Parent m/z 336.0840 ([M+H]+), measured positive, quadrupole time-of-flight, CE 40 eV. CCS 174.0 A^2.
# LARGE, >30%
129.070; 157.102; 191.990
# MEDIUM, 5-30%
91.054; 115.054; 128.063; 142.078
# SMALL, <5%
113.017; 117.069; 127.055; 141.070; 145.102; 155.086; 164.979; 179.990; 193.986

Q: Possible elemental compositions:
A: C7H10F5N7O3 (+0.6 ppm), C9H23Cl2N5S2 (-1.4 ppm), C15H17N3O2S2 (+1.5 ppm), C9H19F2N3O4S2 (-5.3 ppm), C12H18ClF4NOS (+10.0 ppm); 86 CHNOPSFCl formulas within 10 ppm
Q: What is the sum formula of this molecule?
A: C15H17N3O2S2
Q: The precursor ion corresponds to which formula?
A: C15H18N3O2S2+
Q: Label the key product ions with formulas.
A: 157.102 C12H13+, 129.070 C10H9+, 115.054 C9H7+
Q: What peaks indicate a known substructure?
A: 91.054 = benzyl/tropylium
Q: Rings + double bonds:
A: 9
Q: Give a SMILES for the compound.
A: N(CC1CC12CCc1ccccc12)c1ncc(S(N)(=O)=O)s1
